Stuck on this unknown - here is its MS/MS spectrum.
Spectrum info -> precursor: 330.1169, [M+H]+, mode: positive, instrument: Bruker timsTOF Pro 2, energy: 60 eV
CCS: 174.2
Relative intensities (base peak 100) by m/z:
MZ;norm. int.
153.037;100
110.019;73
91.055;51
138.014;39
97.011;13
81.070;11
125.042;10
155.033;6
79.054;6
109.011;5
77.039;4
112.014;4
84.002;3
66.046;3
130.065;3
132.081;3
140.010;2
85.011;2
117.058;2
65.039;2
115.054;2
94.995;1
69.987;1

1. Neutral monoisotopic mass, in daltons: 329.1086
2. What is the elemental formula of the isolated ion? C18H20NO3S+
3. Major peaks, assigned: 153.037 C8H9OS+, 138.014 C7H6OS+, 110.019 C6H6S+, 97.011 C5H5S+, 91.055 C7H7+
4. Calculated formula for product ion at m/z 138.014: C7H6OS+
5. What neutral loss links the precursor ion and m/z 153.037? C10H11NO2
6. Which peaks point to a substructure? 91.055 = benzyl/tropylium, 77.039 = phenyl
7. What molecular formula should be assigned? C18H19NO3S
8. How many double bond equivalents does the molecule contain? 10
9. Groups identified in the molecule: carboxylic acid, amide, benzene ring, thiophene
10. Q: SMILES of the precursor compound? CCc1sc(C(=O)N2CCC(C(=O)O)c3ccccc32)cc1C
